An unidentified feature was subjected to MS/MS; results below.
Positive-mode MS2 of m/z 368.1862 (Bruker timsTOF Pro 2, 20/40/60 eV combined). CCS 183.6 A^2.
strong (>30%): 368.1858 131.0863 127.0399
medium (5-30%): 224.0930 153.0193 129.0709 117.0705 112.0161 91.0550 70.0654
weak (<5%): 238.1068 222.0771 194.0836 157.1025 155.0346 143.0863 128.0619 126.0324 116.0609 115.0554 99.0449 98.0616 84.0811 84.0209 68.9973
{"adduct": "[M+H]+", "neutral_mass": "367.1784", "precursor_ion": "C22H26NO4+", "fragments": "131.0863 C10H11+, 127.0399 C6H7O3+, 117.0705 C9H9+, 91.0550 C7H7+, 70.0654 C4H8N+", "diagnostic_ions": "91.0550 = benzyl/tropylium; 70.0654 = pyrrolinium (proline/pyrrolidine immonium)", "formula": "C22H25NO4", "rdbe": "11", "groups": "amide; methoxy; benzene ring; pyrrolidine", "smiles": "COc1coc(C(=O)N2CCCC2CC2CCCc3ccccc32)cc1=O"}
